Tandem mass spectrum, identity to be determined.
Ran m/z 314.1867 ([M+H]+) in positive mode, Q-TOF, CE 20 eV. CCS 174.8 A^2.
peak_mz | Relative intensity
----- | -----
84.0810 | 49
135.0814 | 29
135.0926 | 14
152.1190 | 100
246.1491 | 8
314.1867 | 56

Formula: C18H23N3O2
Smiles: COc1ccc(C)cc1CC(=O)N1CCCCC1c1cn[nH]c1
